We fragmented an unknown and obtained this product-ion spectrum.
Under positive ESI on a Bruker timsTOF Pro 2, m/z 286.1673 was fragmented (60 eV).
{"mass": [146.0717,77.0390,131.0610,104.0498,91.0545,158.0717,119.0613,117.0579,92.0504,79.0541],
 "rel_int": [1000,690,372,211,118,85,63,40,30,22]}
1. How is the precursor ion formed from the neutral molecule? [M+H]+
2. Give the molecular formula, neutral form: C15H19N5O
3. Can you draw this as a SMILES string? O=C(NCc1nncn1-c1ccccc1)NCC1CCC1
